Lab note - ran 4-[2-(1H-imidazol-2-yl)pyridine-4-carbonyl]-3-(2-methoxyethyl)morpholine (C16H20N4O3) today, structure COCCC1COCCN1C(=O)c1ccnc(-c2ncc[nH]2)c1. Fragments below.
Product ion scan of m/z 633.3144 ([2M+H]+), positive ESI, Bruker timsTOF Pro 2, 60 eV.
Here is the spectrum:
317.162:100 285.135:69 257.105:96 172.050:53 144.067:5 144.058:5
